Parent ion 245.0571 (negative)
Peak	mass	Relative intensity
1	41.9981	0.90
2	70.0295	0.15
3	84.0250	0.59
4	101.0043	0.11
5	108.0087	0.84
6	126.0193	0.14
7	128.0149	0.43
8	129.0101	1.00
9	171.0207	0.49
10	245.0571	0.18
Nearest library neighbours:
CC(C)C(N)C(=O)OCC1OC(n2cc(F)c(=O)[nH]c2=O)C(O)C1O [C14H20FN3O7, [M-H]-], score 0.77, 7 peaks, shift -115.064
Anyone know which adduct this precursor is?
[M-H]-
Which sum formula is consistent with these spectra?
C9H11FN2O5
Identify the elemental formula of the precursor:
C9H10FN2O5-
Common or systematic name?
doxifluridine
Structure, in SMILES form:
c1(=O)[nH]c(=O)n(C2OC(C)C(O)C2O)cc1F
Instrument:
Orbitrap ID-X
Collision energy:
NCE 30
